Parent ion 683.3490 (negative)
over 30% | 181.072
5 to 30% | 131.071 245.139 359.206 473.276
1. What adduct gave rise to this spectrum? [M+HCOO]-
2. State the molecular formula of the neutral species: C30H54O14
3. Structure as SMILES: CCC(C)C(O)C(=O)OC(C(=O)OC(C(=O)OC(C(=O)OCC(O)C(O)C(O)C(O)CO)C(C)CC)C(C)CC)C(C)CC
4. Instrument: Orbitrap ID-X
5. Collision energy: NCE 15%
